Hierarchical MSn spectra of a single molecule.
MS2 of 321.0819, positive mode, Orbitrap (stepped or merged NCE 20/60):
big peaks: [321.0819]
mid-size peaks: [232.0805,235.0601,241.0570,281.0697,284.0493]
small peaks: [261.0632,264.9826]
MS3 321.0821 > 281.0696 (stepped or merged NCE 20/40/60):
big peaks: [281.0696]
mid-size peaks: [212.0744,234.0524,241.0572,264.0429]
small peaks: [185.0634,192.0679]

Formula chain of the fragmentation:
C14H11F6N2+ -(F2H2)-> C14H9F4N2+
Question: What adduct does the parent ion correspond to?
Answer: [M+H]+
Question: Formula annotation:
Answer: C14H10F6N2
Question: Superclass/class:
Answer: Benzene and substituted derivatives / Biphenyls and derivatives
Question: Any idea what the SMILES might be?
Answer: Nc1ccc(-c2ccc(N)cc2C(F)(F)F)c(C(F)(F)F)c1
